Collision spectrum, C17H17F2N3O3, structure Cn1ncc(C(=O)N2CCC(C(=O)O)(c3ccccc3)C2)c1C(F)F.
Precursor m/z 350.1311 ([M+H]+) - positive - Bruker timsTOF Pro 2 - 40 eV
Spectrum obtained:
FAINT (≤ 5 %): [146.097 [C10H12N+]; 330.126 [C17H17FN3O3+]]
MODERATE (5–30 %): [141.046 [C6H6FN2O+]]
INTENSE (> 30 %): [159.037 [C6H5F2N2O+]]
CCS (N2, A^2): 177.6
